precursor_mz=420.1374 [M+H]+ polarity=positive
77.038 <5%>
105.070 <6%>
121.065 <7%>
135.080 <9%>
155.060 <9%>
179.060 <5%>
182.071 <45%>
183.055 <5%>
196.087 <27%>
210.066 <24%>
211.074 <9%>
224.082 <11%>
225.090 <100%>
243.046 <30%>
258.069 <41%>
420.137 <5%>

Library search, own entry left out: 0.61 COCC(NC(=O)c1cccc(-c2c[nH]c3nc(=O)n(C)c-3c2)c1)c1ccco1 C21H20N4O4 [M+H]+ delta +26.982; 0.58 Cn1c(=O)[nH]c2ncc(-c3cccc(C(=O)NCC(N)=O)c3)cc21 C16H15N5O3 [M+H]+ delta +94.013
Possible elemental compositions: C13H19F2N9O3S (+0.4 ppm), C23H21N3O3S (-0.6 ppm), C15H23ClFN7O2S (-1.3 ppm); 91 CHNOPSFCl formulas within 5 ppm
Which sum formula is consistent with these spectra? C23H21N3O3S
Which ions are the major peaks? 258.069 C13H12N3OS+; 224.082 C13H10N3O+; 196.087 C12H10N3+; 155.060 C10H7N2+; 135.080 C9H11O+
What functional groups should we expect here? amide, lactam, methoxy, benzene ring, pyridine
Molecular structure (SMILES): COc1cccc(CCC(=O)Nc2ccc3c(c2)Sc2ncccc2C(=O)N3C)c1
MS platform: Orbitrap ID-X, MSn scans merged into one pseudo-MS2
CE: NCE 20/30/40/60 merged
